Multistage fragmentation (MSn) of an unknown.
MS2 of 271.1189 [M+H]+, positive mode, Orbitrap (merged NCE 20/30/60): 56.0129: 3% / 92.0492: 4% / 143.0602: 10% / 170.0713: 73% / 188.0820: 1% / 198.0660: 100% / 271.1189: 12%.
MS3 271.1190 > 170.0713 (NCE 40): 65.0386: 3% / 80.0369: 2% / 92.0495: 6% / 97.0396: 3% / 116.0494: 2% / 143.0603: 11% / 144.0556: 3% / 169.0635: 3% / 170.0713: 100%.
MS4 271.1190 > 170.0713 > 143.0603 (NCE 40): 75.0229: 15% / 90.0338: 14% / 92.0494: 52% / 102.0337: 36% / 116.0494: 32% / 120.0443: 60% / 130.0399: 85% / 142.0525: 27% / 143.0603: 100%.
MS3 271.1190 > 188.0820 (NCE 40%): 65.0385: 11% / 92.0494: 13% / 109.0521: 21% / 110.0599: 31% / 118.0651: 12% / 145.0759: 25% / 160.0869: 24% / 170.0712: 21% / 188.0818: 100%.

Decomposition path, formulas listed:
C14H15N4O2+ -(C4H7NO2)-> C10H8N3+ -(CHN)-> C9H7N2+
Q: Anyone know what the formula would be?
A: C14H14N4O2
Q: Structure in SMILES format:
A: O=C(c1cccc(Nc2ncccn2)c1)N1CC(O)C1
